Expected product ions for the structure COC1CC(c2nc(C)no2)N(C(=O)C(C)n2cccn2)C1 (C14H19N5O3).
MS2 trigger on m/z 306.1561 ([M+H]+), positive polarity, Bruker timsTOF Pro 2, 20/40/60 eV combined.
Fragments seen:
95.061 (999, C5H7N2+), 306.157 (529, C14H20N5O3+), 222.124 (157, C11H16N3O2+), 100.076 (120, C5H10NO+), 238.119 (102, C11H16N3O3+), 68.050 (97, C4H6N+), 210.124 (78, C10H16N3O2+), 126.092 (72, C7H12NO+)
CCS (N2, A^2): 166.9
